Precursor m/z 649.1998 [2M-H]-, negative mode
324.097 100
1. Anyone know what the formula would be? C15H14F3N3O2
2. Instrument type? Bruker timsTOF Pro 2
3. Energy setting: 20 eV
4. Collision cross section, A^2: 233.4
